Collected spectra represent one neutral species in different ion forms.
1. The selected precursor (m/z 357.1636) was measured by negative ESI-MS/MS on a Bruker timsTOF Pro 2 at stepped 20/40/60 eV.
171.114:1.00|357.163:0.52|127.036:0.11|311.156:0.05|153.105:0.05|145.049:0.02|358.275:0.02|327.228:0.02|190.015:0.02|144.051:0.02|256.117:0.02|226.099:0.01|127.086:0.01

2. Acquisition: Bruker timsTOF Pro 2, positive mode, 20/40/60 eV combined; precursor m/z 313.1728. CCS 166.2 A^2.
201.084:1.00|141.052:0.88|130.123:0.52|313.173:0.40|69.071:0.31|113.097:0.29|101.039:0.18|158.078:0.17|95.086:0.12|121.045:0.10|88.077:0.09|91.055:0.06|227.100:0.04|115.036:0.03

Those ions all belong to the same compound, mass 312.1654 from 357.1636 as [M+HCOO]-, 312.1655 from 313.1728 as [M+H]+.
Q: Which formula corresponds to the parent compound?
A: C16H22F2N2O2
Q: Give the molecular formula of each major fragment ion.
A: from the [M+HCOO]- precursor, 311.156 C16H21F2N2O2-, 171.114 C8H15N2O2-, 127.036 C7H5F2-
Q: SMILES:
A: C1(NC(=O)NCCc2ccc(F)c(F)c2)CC(C)OC(C)C1
Q: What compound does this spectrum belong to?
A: 1-[2-(3,4-difluorophenyl)ethyl]-3-(2,6-dimethyloxan-4-yl)urea
